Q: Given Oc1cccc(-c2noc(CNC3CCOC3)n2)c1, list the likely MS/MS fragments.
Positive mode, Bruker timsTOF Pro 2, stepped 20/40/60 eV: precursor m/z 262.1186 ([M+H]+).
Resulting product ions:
tall (over 30%): m/z 72.082 [C4H10N+], 100.076 [C5H10NO+], 135.056 [C7H7N2O+]
medium (5 to 30%): m/z 93.034 [C6H5O+], 163.052 [C8H7N2O2+]
short (up to 5%): m/z 82.066 [C5H8N+], 188.082 [C10H10N3O+], 234.125 [C12H16N3O2+]
